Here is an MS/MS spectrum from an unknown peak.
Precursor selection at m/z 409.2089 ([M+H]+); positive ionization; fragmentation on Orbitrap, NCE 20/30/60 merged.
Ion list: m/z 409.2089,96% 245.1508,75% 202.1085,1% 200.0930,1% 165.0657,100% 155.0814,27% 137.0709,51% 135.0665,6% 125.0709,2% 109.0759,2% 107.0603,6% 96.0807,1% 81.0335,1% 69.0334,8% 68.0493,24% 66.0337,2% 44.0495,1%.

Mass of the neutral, [M+H]+ basis: 409.2089 - 1.0073 = 408.2016 Da
Accurate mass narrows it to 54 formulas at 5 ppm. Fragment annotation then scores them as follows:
C12H28N10O4S +0.1 ppm, 75%
C20H24N8O2 -1.5 ppm, 100%
C19H28N4O6 +1.8 ppm, 99%
C22H27F3N2O2 -2.1 ppm, 97%
Fragment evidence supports C20H24N8O2 and C19H28N4O6 equally; accepted formula C20H24N8O2 at -1.5 ppm with RDBE 13.
Diagnostic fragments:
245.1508 C12H17N6+, loss of C8H8N2O2
165.0657 C8H9N2O2+, loss of C12H16N6
137.0709 C7H9N2O+, loss of C13H16N6O
135.0665 C6H7N4+, loss of C14H18N4O2
107.0603 C6H7N2+, loss of C14H18N6O2
69.0334 C4H5O+, loss of C16H20N8O
68.0493 C4H6N+, loss of C16H19N7O2
Cleavage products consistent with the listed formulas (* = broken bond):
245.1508 *N1CC2CN(c3ncnc4c3ncn4C)CC2C1
165.0657 *C(=O)Cn1cnc(C)c(C)c1=O
137.0709 *Cn1cnc(C)c(C)c1=O
135.0665 *c1ncnc2c1ncn2C
The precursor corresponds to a C20H24N8O2 species with structure n1cnc2c(ncn2C)c1N1CC2CN(C(=O)Cn3cnc(C)c(C)c3=O)CC2C1.
